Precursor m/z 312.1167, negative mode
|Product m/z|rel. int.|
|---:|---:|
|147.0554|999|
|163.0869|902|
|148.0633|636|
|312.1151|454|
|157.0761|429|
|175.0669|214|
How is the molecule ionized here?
[M-H]-
Determine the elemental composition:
C17H19N3OS
Ion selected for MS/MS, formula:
C17H18N3OS-
Annotated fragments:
163.0869 C9H11N2O-, 148.0633 C8H8N2O-, 147.0554 C8H7N2O-
Tentative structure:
COc1ccc(C(C)=NNC(=S)Nc2cccc(C)c2)cc1
MS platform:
Orbitrap ID-X
CE:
NCE 20/30/60 merged
